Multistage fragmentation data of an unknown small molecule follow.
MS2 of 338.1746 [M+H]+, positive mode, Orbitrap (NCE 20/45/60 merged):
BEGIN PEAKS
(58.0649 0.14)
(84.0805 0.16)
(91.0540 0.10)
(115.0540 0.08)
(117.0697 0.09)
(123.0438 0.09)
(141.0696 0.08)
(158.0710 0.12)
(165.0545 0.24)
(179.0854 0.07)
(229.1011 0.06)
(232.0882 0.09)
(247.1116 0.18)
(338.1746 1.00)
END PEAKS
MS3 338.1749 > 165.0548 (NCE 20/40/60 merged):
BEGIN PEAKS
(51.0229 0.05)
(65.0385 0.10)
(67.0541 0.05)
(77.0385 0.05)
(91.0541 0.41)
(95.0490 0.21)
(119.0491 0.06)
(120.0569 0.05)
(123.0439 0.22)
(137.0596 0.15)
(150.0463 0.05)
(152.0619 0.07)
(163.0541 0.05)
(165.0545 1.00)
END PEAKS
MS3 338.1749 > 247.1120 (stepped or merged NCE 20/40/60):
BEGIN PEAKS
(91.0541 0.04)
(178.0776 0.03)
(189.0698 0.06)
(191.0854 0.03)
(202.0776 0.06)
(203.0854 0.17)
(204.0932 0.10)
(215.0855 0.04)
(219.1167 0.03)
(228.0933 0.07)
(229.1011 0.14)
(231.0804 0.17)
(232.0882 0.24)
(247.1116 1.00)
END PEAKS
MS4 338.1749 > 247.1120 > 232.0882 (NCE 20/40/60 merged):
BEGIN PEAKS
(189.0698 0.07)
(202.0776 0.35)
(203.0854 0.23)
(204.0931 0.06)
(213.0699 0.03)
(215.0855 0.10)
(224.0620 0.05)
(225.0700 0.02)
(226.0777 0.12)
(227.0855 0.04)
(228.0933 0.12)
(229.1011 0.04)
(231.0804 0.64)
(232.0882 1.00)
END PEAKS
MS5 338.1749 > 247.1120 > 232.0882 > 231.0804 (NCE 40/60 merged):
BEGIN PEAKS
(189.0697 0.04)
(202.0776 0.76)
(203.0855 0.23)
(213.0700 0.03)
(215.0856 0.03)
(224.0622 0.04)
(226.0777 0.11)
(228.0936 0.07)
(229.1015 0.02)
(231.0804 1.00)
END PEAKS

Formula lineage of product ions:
C21H24NO3+ -(C12H15N)-> C9H9O3+
C21H24NO3+ -(C3H9NO2)-> C18H15O+ -(CH3)-> C17H12O+ -(H)-> C17H11O+
Molecular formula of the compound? C21H23NO3. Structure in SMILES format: c12ccccc1C(=CCCN(C)C)c1cc(CC(=O)O)ccc1OC2. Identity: Olopatadine.
